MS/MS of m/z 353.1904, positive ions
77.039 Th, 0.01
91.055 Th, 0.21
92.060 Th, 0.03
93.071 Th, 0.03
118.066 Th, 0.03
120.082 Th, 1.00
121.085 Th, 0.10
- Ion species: [M+H]+
- Computed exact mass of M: 352.1821
- Candidate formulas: C15H29FN2O4S (-0.2 ppm), C18H28N2O3S (+3.0 ppm), C16H30F2N2S2 (+3.6 ppm), C11H22F6N6 (+6.0 ppm); 45 CHNOPSFCl formulas within 10 ppm
- Proposed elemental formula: C18H28N2O3S
- Tentative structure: Cc1ccccc1N(CC(=O)N(C)C1CCCCCC1)S(C)(=O)=O
- Instrument: Bruker timsTOF Pro 2
- Collision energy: 60 eV
- CCS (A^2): 182.8
